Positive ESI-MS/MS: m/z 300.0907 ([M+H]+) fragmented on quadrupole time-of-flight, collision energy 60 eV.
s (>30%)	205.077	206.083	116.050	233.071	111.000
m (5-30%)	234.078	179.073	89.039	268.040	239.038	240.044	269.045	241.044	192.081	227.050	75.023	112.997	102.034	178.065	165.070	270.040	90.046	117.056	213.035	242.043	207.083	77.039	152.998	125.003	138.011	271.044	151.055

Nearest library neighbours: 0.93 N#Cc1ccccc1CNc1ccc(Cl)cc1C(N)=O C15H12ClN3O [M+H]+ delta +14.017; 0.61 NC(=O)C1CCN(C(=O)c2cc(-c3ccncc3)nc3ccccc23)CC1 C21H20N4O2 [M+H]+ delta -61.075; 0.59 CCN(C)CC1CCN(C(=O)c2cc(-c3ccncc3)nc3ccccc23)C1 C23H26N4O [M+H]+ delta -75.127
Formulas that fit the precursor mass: C12H15FN3O3P (-0.3 ppm), C16H14ClN3O (+3.0 ppm), C11H14FN5O2S (-6.0 ppm), C9H17NO10 (-6.1 ppm), C11H11F6N3 (-7.7 ppm); 37 CHNOPSFCl formulas within 10 ppm
Formula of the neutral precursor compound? C16H14ClN3O
Putative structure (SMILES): CNC(=O)c1cc(Cl)ccc1NCc1ccccc1C#N
Compound: 5-chloro-2-{[(2-cyanophenyl)methyl]amino}-N-methylbenzamide
